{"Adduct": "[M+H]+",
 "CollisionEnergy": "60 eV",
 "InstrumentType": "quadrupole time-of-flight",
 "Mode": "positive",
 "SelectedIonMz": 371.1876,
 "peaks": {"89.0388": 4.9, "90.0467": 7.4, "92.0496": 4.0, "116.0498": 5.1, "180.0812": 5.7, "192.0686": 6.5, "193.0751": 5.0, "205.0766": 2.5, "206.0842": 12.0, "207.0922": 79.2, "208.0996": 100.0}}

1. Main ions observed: 208.0996 C14H12N2+, 207.0922 C14H11N2+, 206.0842 C14H10N2+, 192.0686 C13H8N2+, 90.0467 C7H6+
2. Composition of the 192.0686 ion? C13H8N2+
3. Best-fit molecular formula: C23H22N4O
4. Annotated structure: CNC(=O)c1ccc(C)c(NCc2ccc(-n3cnc4ccccc43)cc2)c1
